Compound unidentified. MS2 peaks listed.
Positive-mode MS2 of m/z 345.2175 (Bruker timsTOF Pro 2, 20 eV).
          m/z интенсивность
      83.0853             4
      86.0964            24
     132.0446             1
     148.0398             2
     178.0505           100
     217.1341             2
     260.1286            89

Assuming [M+H]+, what neutral mass results? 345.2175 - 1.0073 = 344.2102 Da.
Mass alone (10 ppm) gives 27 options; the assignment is C20H28N2O3, error +0.7 ppm, RDBE 8.
Top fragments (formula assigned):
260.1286 C15H18NO3+, loss of C5H11N
178.0505 C9H8NO3+, loss of C11H21N
86.0964 C5H12N+, loss of C15H17NO3
83.0853 C6H11+, loss of C14H18N2O3
We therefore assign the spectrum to O=C(COC1CCCCC1)Nc1ccccc1C(=O)NC1CCCC1, a compound of formula C20H28N2O3.
